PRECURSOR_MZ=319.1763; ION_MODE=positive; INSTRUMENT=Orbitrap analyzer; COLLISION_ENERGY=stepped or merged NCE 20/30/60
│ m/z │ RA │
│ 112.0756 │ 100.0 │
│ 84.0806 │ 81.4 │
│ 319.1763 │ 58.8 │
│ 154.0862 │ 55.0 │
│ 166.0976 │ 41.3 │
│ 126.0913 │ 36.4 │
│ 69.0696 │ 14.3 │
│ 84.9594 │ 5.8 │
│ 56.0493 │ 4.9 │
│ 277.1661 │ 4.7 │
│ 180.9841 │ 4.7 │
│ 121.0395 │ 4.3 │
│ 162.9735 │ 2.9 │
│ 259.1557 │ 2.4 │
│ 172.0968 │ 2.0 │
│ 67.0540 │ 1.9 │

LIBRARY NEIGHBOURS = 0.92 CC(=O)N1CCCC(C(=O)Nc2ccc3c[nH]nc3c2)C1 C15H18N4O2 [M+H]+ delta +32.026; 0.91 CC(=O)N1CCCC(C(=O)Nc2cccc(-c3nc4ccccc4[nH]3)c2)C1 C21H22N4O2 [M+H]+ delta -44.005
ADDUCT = [M+H]+
FORMULA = C16H22N4O3
FRAGMENTS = 154.0862 C8H12NO2+; 112.0756 C6H10NO+; 84.0806 C5H10N+
DIAGNOSTIC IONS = 84.0806 = tetrahydropyridinium (piperidine type)
SMILES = CC(=O)N1CCCC(C(=O)Nc2cc(C(=O)N(C)C)ccn2)C1
